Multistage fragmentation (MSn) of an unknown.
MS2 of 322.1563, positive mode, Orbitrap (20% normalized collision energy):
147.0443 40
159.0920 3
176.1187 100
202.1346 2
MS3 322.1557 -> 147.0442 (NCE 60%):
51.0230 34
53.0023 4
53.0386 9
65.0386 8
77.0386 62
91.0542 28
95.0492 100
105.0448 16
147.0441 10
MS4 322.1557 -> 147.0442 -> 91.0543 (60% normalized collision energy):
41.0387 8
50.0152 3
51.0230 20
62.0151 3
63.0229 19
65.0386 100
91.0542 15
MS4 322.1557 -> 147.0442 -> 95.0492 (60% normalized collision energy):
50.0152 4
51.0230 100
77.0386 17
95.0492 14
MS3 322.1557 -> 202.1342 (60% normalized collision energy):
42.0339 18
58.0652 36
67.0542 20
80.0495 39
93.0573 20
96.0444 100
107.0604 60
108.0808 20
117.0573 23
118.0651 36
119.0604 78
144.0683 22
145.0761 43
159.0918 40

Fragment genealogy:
C19H20N3O2+ -(C10H13N3)-> C9H7O2+ -(C2O2)-> C7H7+
C19H20N3O2+ -(C10H13N3)-> C9H7O2+ -(C3O)-> C6H7O+
C19H20N3O2+ -(C7H4O2)-> C12H16N3+
Which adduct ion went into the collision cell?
[M+H]+
Candidate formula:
C19H19N3O2
Q: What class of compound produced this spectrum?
Diazinanes / Piperazines
Structure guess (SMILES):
O=C(C=CN1CC2CC1CN2c1ccccn1)c1ccccc1O
